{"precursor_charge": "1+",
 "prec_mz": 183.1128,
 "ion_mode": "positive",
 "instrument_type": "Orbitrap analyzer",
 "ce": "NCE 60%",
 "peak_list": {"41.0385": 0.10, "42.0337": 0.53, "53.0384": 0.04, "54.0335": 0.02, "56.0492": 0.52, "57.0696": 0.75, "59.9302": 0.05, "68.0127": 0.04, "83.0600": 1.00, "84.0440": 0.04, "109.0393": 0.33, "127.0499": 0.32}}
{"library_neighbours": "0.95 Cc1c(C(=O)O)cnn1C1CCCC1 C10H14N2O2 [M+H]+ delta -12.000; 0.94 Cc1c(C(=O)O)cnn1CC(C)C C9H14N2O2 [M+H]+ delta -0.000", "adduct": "[M+H]+", "candidate_formulas": "C9H14N2O2 (0.0 ppm), C4H15ClN6 (+4.7 ppm)", "formula": "C9H14N2O2", "precursor_ion": "C9H15N2O2+", "fragments": "109.0393 C5H5N2O+; 83.0600 C4H7N2+; 57.0696 C4H9+", "diagnostic_ions": "57.0696 = butyl cation", "rdbe": "4", "groups": "carboxylic acid, pyrazole", "smiles": "Cc1c(C(=O)O)cnn1C(C)(C)C"}
